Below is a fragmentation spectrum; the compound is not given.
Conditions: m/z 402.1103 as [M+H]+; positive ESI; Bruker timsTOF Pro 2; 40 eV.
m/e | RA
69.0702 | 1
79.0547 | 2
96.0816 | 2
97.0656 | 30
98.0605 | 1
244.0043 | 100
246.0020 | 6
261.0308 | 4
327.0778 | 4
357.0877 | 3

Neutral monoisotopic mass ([M+H]+): 402.1103 - 1.0073 = 401.1030 Da
Only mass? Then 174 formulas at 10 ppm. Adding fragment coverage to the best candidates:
C12H13F6N7O2 -1.2 ppm, 100%
C19H16FN3O6 +1.8 ppm, 100%
C12H24N3O8PS +2.1 ppm, 100%
C17H18F3N3O3S +2.3 ppm, 100%
Both C17H18F3N3O3S and C12H13F6N7O2 annotate the same product ions, yet the formula is C17H18F3N3O3S (+2.3 ppm, RDBE 9).
Peak-by-peak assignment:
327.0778 C15H14F3N2OS+, loss of C2H5NO2
261.0308 C10H8F3N2OS+, loss of C7H11NO2
244.0043 C10H5F3NOS+, loss of C7H14N2O2
97.0656 C6H9O+, loss of C11H10F3N3O2S
Candidate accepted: C(F)(F)(F)c1ccc2c(C)c(C(=O)NCC3(C(N)=O)CCOCC3)sc2n1, C17H18F3N3O3S.
